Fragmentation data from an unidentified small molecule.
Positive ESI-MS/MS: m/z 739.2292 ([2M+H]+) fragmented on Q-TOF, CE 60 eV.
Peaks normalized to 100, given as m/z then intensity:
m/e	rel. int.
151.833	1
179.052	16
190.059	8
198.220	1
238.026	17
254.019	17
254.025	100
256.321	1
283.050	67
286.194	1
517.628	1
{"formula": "C14H19N5O5S", "smiles": "CC(C)NC(=O)CNS(=O)(=O)c1cnc2c(c1)c(=O)n(C)c(=O)n2C"}
